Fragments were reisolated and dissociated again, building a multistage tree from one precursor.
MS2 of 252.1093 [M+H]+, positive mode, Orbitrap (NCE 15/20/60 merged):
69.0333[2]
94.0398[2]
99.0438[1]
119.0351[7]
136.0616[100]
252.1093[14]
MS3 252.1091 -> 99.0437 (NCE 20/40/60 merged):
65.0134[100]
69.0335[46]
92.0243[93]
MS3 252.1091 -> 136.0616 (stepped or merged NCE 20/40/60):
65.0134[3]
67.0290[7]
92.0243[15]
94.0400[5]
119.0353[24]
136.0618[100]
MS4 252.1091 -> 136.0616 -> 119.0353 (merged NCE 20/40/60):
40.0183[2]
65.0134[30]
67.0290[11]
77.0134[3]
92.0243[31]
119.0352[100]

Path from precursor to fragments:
C10H14N5O3+ -(C5H7N5O)-> C5H7O2+
C10H14N5O3+ -(C5H8O3)-> C5H6N5+ -(H3N)-> C5H3N4+
FORMULA: C10H13N5O3
NAME: Cordycepin
SMILES: Nc1ncnc2c1ncn2C1OC(CO)CC1O
REPORTED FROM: Cordyceps militaris, Ophiocordyceps sinensis, Aspergillus nidulans
